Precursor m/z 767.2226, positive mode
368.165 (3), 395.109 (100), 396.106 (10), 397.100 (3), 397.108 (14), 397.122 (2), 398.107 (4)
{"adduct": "[2M+Na]+", "formula": "C16H24N2O4S2", "precursor_ion": "C32H48N4NaO8S4+", "instrument": "Bruker timsTOF Pro 2", "collision_energy": "40 eV"}
